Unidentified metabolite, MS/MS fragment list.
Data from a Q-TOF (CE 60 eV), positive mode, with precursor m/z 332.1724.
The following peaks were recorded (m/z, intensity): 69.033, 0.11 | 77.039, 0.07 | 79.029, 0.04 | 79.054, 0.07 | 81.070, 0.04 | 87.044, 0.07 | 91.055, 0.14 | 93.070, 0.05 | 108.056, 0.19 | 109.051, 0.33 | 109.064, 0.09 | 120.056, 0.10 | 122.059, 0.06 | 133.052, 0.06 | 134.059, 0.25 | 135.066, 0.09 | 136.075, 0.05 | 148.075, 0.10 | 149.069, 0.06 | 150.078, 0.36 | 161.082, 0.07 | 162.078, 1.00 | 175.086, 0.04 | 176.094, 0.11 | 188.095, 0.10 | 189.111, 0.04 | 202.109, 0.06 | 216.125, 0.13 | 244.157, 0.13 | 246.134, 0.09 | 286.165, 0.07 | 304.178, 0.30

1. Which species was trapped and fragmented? [M+H]+
2. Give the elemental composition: C16H21N5O3
3. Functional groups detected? carboxylic acid; aniline nitrogen; piperidine; pyrimidine
4. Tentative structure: Cc1cc(N2CCC(C3CCC(C(=O)O)O3)CC2)n2ncnc2n1
